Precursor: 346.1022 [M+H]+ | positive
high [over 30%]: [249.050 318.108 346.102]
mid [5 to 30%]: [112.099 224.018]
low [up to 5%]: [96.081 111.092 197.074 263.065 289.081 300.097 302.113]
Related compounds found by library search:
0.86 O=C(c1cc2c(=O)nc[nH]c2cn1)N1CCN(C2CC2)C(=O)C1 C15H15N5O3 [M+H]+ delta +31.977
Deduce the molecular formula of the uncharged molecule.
C17H16FN3O2S
What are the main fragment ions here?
318.108 C16H17FN3OS+, 249.050 C12H10FN2OS+, 112.099 C6H12N2+
What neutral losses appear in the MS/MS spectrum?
CO (carbon monoxide) to 318.108
Assigned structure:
O=C(c1csc(-c2ccc(F)cc2)n1)N1CCN(C2CC2)C(=O)C1
Instrument:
Orbitrap ID-X
Collision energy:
NCE 20
